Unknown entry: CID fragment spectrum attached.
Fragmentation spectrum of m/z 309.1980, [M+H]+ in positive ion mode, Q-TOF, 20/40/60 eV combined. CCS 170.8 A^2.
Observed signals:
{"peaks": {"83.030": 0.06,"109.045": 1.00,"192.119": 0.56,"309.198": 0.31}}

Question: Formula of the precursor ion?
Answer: C17H26FN2O2+
Question: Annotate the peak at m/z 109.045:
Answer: C7H6F+
Question: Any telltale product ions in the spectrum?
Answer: 109.045 = fluorobenzyl
Question: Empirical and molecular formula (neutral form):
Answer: C17H25FN2O2
Question: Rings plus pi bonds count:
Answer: 6
Question: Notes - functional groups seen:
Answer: alcohol, secondary amine, tertiary amine, benzene ring, piperidine, aryl fluoride
Question: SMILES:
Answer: OC1(CNC2CCN(Cc3cccc(F)c3)CC2)CCOC1
